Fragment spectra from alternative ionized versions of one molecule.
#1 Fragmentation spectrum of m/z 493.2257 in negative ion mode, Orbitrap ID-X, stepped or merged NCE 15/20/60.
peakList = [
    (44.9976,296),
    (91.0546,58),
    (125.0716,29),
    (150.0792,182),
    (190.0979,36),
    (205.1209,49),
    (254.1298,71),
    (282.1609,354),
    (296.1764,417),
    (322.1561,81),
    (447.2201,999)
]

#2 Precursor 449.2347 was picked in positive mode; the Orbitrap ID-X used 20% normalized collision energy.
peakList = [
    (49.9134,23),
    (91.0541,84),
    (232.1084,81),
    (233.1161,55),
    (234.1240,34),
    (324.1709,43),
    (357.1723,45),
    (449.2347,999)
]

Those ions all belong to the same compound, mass 448.2275 from 493.2257 as [M+HCOO]-, 448.2274 from 449.2347 as [M+H]+.
Formula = C26H29FN4O2
Fragments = from the [M+HCOO]- precursor, 447.2201 C26H28FN4O2-; 322.1561 C19H20N3O2-; 296.1764 C18H22N3O-; 282.1609 C17H20N3O-; 150.0792 C8H10N2O-
Smiles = C1Cc2c(nc(C(C)C)n(CC(=O)NCc3ccc(F)cc3)c2=O)CN1Cc1ccccc1
